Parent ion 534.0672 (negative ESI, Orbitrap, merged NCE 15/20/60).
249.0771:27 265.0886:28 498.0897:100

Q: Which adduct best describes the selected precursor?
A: [M+Cl]-
Q: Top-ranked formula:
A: C24H20Cl2FN5O2
Q: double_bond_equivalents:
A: 16
Q: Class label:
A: Organic acids and derivatives > Carboxylic acids and derivatives > Carboxylic acid derivatives
Q: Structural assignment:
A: Clc1cc(F)ccc1Nc1ncc(C)c(-c2c[nH]c(C(=O)NC(CO)c3cccc(Cl)c3)c2)n1
Q: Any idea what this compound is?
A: VX-11e
